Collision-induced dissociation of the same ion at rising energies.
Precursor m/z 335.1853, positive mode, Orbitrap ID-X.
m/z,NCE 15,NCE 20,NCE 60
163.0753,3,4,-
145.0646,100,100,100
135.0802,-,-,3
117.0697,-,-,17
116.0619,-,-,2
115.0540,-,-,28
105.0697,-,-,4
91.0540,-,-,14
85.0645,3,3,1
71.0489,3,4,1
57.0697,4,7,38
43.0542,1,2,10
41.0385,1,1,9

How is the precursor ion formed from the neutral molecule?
[M+H]+
Q: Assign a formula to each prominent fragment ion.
145.0646 C10H9O+; 117.0697 C9H9+; 115.0540 C9H7+; 91.0540 C7H7+; 57.0697 C4H9+
So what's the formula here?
C19H26O5
Inferred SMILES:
CCC(C)C(=O)Oc1cc(C)ccc1C1(COC(=O)C(C)C)CO1
